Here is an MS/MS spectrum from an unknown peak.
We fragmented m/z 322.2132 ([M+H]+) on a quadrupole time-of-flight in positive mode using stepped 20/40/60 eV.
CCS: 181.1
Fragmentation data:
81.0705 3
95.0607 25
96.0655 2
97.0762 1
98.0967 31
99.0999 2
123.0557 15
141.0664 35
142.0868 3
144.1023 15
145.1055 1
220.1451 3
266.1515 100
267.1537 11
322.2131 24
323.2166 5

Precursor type [M+H]+; M(neutral) = 322.2132 - 1.0073 = 321.2059 Da.
We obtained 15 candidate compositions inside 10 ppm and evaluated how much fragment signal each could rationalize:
C10H27N9OS 0.0 ppm, 64%
C14H28FN3O4 -1.4 ppm, 60%
C17H27N3O3 +2.1 ppm, 92%
C11H28N7O2P +5.3 ppm, 46%
C10H24FN9O2 +6.9 ppm, 46%
Fragment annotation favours C17H27N3O3, with a +2.1 ppm error and RDBE of 6.
Fragment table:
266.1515 C13H20N3O3+, loss of butene (C4H8)
144.1023 C7H14NO2+, loss of C10H14N2O
123.0557 C6H7N2O+, loss of C11H21NO2
98.0967 C6H12N+, loss of C11H16N2O3
95.0607 C5H7N2+, loss of C12H21NO3
Assign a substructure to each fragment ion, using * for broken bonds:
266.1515 *OC(=O)C1CCCC(C)N1C(=O)Cc1ccnn1C
144.1023 *OC(=O)C1CCCC(C)N1*
123.0557 *C(=O)Cc1ccnn1C
98.0967 *C1CCCC(C)N1*
Result: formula C17H27N3O3, SMILES CC1CCCC(C(=O)OC(C)(C)C)N1C(=O)Cc1ccnn1C
